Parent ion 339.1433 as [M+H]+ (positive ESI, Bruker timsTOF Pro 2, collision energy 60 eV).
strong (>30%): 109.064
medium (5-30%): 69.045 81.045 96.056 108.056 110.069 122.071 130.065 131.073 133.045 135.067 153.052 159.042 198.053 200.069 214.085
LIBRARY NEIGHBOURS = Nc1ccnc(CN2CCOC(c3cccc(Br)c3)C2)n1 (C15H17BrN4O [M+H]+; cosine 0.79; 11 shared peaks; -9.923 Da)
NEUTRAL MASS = 338.1354
CANDIDATE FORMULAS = C11H15FN10O2 (-1.0 ppm), C17H22O7 (-1.6 ppm), C16H17F3N4O (+1.7 ppm), C15H22ClF3N2O (-3.7 ppm), C16H22F4OS (+9.7 ppm); 56 CHNOPSFCl formulas within 10 ppm
FORMULA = C16H17F3N4O
PRECURSOR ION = C16H18F3N4O+
SMILES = Nc1ccnc(CN2CCOC(c3ccc(C(F)(F)F)cc3)C2)n1
NAME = 2-({2-[4-(trifluoromethyl)phenyl]morpholin-4-yl}methyl)pyrimidin-4-amine
